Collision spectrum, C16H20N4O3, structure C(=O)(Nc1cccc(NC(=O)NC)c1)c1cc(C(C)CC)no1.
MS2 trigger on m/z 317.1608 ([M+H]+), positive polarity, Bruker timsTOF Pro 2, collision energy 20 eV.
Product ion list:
ProductMz:
317.162 286.119 260.140 126.091 230.056
Relative:
100 75 35 9 6
Collision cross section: 186.9
